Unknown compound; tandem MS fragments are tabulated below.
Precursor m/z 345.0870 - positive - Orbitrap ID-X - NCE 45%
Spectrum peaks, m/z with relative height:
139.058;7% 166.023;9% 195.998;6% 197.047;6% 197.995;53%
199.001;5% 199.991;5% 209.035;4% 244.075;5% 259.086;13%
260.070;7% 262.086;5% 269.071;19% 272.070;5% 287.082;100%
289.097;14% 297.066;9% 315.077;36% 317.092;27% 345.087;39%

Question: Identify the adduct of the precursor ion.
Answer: [M+H]+
Question: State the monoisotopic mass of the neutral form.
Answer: 344.0797
Question: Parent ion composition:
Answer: C20H13N2O4+
Question: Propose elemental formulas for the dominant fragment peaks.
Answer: 317.092 C19H13N2O3+, 315.077 C19H11N2O3+, 287.082 C18H11N2O2+
Question: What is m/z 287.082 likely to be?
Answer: C18H11N2O2+
Question: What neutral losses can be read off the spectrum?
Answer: CO (carbon monoxide) to 317.092, CH2O (formaldehyde) to 315.077
Question: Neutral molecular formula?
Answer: C20H12N2O4
Question: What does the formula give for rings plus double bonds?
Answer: 16
Question: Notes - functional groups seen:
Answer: nitrile, benzene ring, pyridine
Question: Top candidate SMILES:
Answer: N#Cc1c(-c2ccc3c(c2)OCO3)c2c([nH]c1=O)-c1ccccc1OC2
